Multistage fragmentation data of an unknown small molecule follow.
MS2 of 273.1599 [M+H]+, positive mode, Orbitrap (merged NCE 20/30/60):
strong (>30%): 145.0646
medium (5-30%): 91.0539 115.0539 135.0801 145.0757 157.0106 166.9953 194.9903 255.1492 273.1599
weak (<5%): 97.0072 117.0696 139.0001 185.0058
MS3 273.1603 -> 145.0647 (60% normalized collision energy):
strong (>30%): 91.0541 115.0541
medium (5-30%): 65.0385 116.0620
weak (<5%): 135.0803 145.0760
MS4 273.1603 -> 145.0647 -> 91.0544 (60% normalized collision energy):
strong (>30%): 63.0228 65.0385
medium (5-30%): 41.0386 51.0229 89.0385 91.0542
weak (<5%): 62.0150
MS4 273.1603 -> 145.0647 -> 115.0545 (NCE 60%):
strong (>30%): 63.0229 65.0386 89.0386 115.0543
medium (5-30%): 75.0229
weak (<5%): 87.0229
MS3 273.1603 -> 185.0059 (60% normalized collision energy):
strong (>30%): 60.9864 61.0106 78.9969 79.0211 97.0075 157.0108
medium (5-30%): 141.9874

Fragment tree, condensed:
C16H21N2O2+ -(C6H12N2O)-> C10H9O+ -(C3H2O)-> C7H7+
C16H21N2O2+ -(C6H12N2O)-> C10H9O+ -(CH2O)-> C9H7+
formula	C16H20N2O2
smiles	O=C(NC1CCCCNC1=O)c1ccc2c(c1)CCC2
